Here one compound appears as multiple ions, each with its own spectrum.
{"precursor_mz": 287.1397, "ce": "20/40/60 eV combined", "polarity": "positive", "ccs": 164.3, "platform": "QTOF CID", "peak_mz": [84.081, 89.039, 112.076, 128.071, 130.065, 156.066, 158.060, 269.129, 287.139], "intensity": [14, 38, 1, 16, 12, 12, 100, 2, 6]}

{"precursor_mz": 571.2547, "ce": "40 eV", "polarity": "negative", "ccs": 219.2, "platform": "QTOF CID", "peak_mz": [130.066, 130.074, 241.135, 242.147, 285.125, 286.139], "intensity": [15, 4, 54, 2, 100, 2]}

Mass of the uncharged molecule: 286.1324 from 287.1397 as [M+H]+; 286.1310 from 571.2547 as [2M-H]-.
Formula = C16H18N2O3
Fragments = from the [2M-H]- precursor, 285.125 C16H17N2O3-, 241.135 C15H17N2O-, 130.066 C9H8N-
Smiles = Cn1c(C(=O)N2CCCC(C(=O)O)C2)cc2ccccc21
